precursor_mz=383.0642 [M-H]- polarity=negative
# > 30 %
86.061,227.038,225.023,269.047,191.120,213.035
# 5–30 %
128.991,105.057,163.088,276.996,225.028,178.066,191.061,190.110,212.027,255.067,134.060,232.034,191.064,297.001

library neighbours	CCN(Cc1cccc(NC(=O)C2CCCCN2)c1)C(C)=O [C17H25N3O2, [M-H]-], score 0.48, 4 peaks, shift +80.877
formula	C17H18ClFN2O3S
precursor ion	C17H17ClFN2O3S-
fragments	163.088 C9H11N2O-, 128.991 C6H3ClF-, 86.061 C4H8NO-
smiles	N(c1cccc(CN(CC)C(C)=O)c1)S(=O)(=O)c1cccc(Cl)c1F
instrument	Bruker timsTOF Pro 2
collision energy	60 eV
ccs	185.7
